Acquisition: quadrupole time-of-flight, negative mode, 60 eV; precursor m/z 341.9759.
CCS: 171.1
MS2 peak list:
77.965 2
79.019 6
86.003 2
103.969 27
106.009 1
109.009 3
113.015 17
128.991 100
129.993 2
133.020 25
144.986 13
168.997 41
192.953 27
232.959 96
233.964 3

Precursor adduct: [M-H]-
Mass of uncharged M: 342.9830
Parent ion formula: C12H6ClFN3O4S-
Annotate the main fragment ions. 192.953 C6H3ClFO2S-, 128.991 C6H3ClF-
Deduce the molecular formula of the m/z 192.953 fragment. C6H3ClFO2S-
From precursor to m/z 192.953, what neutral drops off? C6H3N3O2
What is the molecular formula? C12H7ClFN3O4S
What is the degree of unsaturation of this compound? 10
Predicted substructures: aniline nitrogen, sulfonamide, benzene ring, furan, aryl fluoride, aryl chloride
In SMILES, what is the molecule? O=S(=O)(Nc1nnc(-c2ccco2)o1)c1ccc(F)c(Cl)c1
